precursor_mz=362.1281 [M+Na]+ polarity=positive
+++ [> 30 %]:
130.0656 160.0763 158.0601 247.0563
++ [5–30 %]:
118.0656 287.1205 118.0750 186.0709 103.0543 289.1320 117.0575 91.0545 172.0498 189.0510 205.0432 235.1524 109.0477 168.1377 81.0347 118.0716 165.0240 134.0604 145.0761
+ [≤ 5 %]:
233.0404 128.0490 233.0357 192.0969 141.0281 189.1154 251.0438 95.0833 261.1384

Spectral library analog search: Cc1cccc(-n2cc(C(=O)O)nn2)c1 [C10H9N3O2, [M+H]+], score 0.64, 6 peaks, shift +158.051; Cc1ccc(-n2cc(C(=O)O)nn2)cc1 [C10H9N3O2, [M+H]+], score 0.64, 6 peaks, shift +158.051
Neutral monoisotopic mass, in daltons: 339.1383
What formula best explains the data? C19H18FN3O2
Which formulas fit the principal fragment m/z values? 158.0601 C10H8NO+; 130.0656 C9H8N+; 118.0656 C8H8N+
Which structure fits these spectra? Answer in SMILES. CC(C)(NC(=O)CNC(=O)c1ccc(C#N)cc1)c1ccc(F)cc1
MS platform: Bruker timsTOF Pro 2
Collision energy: 40 eV
Collision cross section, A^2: 189.1
